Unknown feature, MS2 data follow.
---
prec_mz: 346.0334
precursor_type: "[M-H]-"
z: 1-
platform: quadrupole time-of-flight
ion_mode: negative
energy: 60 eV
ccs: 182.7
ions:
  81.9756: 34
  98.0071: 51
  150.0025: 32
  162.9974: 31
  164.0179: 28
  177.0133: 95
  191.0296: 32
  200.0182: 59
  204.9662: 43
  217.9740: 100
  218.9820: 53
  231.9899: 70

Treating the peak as [M-H]- leaves a neutral of 346.0334 + 1.0073 = 347.0407 Da.
Neutral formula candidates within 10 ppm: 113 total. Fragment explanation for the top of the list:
C12H14FN3O4S2 -0.9 ppm, 100%
C9H12F3N3O6S +2.3 ppm, 100%
C13H18NO4PS2 -2.3 ppm, 100%
C15H13N3O3S2 +2.4 ppm, 100%
C11H12F2N5O2PS -3.1 ppm, 100%
Rather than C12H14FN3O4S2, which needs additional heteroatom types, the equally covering C15H13N3O3S2 is selected (+2.4 ppm, RDBE 11).
So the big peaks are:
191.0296 C9H7N2OS-, loss of C6H5NO2S
177.0133 C8H5N2OS-, loss of C7H7NO2S
164.0179 C8H6NOS-, loss of C7H6N2O2S
162.9974 C7H3N2OS-, loss of C8H9NO2S
150.0025 C7H4NOS-, loss of C8H8N2O2S
98.0071 C4H4NS-, loss of C11H8N2O3S
81.9756 C3NS-, loss of C12H12N2O3S
Suggested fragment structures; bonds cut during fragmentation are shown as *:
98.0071 *c1csnc1C
81.9756 *c1csnc1*
The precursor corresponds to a C15H13N3O3S2 species with structure s1c(NC(=O)c2csnc2C)nc2cc3c(cc12)OCCCO3.
